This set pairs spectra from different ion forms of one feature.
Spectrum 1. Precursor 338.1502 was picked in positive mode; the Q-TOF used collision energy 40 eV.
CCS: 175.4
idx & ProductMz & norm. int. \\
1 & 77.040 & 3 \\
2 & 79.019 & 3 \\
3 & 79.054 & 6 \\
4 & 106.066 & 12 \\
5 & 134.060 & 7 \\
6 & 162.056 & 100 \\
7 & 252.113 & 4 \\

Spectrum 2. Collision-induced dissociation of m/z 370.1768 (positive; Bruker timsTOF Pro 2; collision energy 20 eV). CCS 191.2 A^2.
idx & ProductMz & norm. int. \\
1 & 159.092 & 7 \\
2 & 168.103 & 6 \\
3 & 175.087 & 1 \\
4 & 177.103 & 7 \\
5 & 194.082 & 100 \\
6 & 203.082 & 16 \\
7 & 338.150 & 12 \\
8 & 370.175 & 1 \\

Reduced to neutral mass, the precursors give 369.1691 from 338.1502 as [M+H-CH3OH]+, 369.1695 from 370.1768 as [M+H]+.
FORMULA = C20H23N3O4
FRAGMENTS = from the [M+H-CH3OH]+ precursor, 252.113 C15H14N3O+, 162.056 C9H8NO2+, 134.060 C8H8NO+, 106.066 C7H8N+, 79.054 C6H7+
NAME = methyl 2-ethyl-4-methyl-5-{[2-(2-oxopyrrolidin-1-yl)phenyl]carbamoyl}-1H-pyrrole-3-carboxylate
SMILES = CCc1[nH]c(C(=O)Nc2ccccc2N2CCCC2=O)c(C)c1C(=O)OC
